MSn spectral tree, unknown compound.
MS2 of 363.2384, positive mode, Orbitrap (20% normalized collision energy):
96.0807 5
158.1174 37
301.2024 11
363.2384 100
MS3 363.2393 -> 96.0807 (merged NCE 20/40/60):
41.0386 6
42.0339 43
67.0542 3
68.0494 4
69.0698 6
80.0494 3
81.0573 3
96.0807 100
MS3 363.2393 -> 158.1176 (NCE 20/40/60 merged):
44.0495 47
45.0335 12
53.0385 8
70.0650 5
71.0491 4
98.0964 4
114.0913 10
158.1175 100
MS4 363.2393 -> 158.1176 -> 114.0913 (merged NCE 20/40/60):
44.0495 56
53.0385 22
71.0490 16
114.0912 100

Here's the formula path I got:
C19H31N4O3+ -(C13H21N3O3)-> C6H10N+
C19H31N4O3+ -(C11H15N3O)-> C8H16NO2+ -(C2H4O)-> C6H12NO+
- What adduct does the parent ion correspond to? [M+H]+
- Composition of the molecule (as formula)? C19H30N4O3
- What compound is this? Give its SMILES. O=C(CN1CCC(OCCO)CC1)Nc1ccc(N2CCCCC2)nc1
